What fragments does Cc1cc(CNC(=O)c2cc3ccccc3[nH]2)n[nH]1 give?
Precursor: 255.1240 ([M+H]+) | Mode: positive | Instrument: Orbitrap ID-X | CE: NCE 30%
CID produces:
144.0445:100 95.0604:83 113.0710:19 238.0978:14 210.1029:7 112.0870:6 118.0652:3
